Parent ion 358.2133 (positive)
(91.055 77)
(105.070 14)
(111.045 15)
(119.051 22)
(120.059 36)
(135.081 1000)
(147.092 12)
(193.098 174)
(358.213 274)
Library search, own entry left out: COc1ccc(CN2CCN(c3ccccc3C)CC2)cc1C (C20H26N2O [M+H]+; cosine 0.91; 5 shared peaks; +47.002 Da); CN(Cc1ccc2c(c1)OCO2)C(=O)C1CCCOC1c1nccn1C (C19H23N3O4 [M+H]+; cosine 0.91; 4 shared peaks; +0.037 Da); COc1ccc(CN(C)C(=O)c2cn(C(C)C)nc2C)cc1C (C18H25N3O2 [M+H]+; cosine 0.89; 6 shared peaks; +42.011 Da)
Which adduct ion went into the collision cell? [M+H]+
Anyone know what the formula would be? C20H27N3O3
Putative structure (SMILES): COc1ccc(CN(C)C(=O)C2CCCOC2c2nccn2C)cc1C
Instrument: Bruker timsTOF Pro 2
CE: 20/40/60 eV combined
CCS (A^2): 180.4
